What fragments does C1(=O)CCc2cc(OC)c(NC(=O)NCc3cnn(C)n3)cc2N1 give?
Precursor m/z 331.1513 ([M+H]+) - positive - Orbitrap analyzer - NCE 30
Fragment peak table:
<peaks>
96.0552 | 100 <C4H6N3+>,
113.0818 | 26 <C4H9N4+>,
114.0658 | 5,
178.0732 | 24,
193.0967 | 88 <C10H13N2O2+>
</peaks>
